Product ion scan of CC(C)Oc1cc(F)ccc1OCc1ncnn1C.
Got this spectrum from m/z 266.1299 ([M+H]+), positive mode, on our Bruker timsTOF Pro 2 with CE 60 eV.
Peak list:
strong (>30%): 96.0562
medium (5-30%): 97.0636 98.0716 [C4H8N3+] 124.0876
weak (<5%): 92.0502 95.0297 [C6H4F+] 128.0277 141.0355 [C7H6FO2+] 148.0874
